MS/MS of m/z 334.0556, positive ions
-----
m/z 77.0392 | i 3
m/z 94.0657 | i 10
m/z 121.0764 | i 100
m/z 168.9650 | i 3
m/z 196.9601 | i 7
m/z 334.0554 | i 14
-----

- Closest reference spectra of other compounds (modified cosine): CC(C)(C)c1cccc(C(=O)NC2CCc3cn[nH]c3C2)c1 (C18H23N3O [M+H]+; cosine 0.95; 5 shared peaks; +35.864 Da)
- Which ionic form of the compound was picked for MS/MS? [M+H]+
- Which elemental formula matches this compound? C15H16BrN3O
- Which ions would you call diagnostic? 77.0392 = phenyl
- SMILES: Cc1cc(Br)cc(C(=O)NC2CCc3cn[nH]c3C2)c1
- Instrument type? Bruker timsTOF Pro 2
- Collision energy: 20/40/60 eV combined
- Collision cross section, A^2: 180.1
